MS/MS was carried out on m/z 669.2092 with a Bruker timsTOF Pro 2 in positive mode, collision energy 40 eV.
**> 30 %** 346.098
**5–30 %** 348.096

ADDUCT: [2M+Na]+
FORMULA: C18H17N3OS
